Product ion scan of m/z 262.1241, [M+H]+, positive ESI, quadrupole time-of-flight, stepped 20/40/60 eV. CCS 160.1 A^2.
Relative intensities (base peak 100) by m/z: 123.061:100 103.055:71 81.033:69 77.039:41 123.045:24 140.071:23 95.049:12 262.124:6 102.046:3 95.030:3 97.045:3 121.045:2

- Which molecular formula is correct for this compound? C15H16FNO2
- Key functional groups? amide, benzene ring, furan, aryl fluoride
- Putative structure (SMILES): CC(NC(=O)CCc1ccco1)c1cccc(F)c1
